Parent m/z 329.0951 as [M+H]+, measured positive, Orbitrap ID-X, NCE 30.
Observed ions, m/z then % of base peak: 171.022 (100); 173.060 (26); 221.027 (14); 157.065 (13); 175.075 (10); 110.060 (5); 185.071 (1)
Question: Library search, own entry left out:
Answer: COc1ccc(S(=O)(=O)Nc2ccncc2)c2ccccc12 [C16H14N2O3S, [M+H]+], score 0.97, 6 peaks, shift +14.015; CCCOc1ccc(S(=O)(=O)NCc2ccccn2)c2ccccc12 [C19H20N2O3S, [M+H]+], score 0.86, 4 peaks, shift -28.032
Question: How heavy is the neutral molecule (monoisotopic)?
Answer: 328.0882
Question: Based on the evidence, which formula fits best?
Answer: C17H16N2O3S
Question: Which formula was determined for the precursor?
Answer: C17H17N2O3S+
Question: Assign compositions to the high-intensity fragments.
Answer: 221.027 C11H9O3S+, 171.022 C6H7N2O2S+, 157.065 C11H9O+
Question: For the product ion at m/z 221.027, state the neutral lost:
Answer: C6H8N2
Question: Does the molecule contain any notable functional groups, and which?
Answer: methoxy, sulfonamide, benzene ring, pyridine
Question: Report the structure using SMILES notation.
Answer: COc1ccc(S(=O)(=O)NCc2ccccn2)c2ccccc12
